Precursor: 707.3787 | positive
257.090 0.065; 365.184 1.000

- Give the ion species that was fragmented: [2M+Na]+
- Chemical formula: C20H26N2O3
- Give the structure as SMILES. CCOc1ccccc1C(=O)NCC(=O)N1CC2(CCC2)C1C1CC1
- Instrument: Bruker timsTOF Pro 2
- Energy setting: 40 eV
- CCS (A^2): 273.3
